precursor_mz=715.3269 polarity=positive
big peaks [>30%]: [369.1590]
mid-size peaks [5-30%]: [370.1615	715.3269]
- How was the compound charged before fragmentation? [2M+Na]+
- What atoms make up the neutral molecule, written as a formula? C19H23FN2O3
- Which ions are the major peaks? 369.1590 C19H23FN2NaO3+
- MS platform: Bruker timsTOF Pro 2
- CE: 20 eV
- Collision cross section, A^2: 260.8
